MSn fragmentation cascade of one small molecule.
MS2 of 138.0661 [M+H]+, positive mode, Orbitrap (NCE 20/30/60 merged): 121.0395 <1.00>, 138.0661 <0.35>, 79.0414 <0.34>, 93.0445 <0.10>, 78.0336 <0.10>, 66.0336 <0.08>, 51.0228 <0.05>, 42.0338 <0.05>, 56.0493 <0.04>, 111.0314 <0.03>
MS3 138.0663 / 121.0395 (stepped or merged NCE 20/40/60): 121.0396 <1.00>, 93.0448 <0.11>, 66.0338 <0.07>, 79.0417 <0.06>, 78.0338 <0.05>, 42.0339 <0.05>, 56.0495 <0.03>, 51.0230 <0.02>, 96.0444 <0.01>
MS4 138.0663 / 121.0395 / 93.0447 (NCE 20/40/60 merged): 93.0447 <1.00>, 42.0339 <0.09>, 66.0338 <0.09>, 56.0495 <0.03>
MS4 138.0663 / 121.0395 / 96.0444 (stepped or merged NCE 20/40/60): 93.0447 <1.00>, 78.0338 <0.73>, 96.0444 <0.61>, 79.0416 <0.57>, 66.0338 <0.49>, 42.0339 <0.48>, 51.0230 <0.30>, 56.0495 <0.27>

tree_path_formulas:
C6H8N3O+, minus H3N gives C6H5N2O+, minus CO gives C5H5N2+
1. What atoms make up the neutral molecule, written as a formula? C6H7N3O
2. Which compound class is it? Pyridinecarboxylic acids and derivatives
3. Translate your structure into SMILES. NNC(=O)c1ccncc1
4. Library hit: isoniazid
